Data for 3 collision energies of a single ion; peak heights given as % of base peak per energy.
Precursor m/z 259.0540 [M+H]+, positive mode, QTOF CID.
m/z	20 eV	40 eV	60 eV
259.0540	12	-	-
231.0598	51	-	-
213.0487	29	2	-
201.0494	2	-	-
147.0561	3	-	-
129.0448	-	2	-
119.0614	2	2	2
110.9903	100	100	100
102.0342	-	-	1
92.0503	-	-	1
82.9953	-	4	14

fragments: 231.0598 C12H11N2OS+; 213.0487 C12H9N2S+; 110.9903 C5H3OS+; 82.9953 C4H3S+
formula: C13H10N2O2S
smiles: O=C1CN(C(=O)c2cccs2)c2ccccc2N1
